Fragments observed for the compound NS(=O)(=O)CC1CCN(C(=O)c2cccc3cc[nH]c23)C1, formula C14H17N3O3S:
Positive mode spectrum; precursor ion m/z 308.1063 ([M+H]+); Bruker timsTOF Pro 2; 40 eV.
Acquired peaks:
mz,height,label
89.0392,3,
116.0499,56,C8H6N+
144.0449,100,C9H6NO+
CCS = 164.9
